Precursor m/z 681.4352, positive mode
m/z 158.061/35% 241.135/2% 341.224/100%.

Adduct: [2M+H]+
Formula: C21H28N2O2
Precursor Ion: C42H57N4O4+
Smiles: Cn1ccc2c(C(=O)N3CCC(OC4CCCCC4)CC3)cccc21
Instrument: Bruker timsTOF Pro 2
Collision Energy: 40 eV
Ccs: 283.4
